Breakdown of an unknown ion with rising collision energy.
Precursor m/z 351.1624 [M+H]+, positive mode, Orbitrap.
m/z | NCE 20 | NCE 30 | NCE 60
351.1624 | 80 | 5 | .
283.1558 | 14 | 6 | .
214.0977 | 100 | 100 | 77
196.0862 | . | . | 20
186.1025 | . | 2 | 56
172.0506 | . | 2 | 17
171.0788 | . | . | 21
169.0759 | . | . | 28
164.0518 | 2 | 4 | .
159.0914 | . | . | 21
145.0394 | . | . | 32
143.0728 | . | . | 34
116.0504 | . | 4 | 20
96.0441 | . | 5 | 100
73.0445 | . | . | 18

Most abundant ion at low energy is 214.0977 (C12H12N3O+); at high energy it is 96.0441 (C5H6NO+).
1. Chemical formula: C17H20F2N4O2
2. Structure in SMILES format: CC(C)c1c(C(=O)N2CCC(OC(F)F)C2)cnn1-c1ccccn1
